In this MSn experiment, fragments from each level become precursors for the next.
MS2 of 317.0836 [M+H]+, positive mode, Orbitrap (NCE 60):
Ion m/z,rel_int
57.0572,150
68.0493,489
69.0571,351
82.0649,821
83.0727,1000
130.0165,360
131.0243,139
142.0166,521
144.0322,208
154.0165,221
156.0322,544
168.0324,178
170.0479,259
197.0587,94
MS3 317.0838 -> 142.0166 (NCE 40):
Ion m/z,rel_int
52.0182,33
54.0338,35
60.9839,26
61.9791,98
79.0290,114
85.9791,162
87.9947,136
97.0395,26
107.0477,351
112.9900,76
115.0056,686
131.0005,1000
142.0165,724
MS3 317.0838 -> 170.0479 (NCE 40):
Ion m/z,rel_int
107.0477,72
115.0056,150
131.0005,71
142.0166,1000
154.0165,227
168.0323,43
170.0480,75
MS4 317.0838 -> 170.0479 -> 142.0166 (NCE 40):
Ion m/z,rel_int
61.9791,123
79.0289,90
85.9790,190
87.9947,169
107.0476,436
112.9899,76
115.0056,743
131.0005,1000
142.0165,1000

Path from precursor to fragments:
C12H18ClN4O2S+ -(C7H13NO2S)-> C5H5ClN3+
C12H18ClN4O2S+ -(C5H9NO2S)-> C7H9ClN3+ -(C2H4)-> C5H5ClN3+
{"formula": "C12H17ClN4O2S", "smiles": "O=S(=O)(C1CC1)N1CCCN(c2ncc(Cl)cn2)CC1", "name": "1-(5-chloropyrimidin-2-yl)-4-(cyclopropanesulfonyl)-1,4-diazepane"}
